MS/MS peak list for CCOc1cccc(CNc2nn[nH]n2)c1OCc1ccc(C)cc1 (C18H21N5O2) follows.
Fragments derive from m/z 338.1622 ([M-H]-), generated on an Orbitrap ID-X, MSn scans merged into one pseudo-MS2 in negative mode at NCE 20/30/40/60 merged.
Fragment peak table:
Mz 338.1616, y 100
Mz 84.0313, y 72
Mz 121.0294, y 64
Mz 234.0989, y 52
Mz 93.0345, y 32
Mz 41.0144, y 22
Mz 150.0684, y 22
Mz 42.0094, y 16
Mz 191.0823, y 16
Mz 164.0716, y 8
Mz 65.0396, y 7
Mz 83.0235, y 6
